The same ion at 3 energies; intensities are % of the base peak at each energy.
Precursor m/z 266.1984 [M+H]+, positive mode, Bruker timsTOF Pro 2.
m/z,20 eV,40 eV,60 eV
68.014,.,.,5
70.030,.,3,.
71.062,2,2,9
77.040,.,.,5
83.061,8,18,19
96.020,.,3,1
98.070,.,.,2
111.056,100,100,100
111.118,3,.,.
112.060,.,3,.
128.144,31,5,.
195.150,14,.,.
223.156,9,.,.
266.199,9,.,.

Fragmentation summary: 128.144 C8H18N+
Empirical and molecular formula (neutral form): C13H23N5O
Assigned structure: NCCn1cc(C(=O)NCCCC2CCCC2)nn1
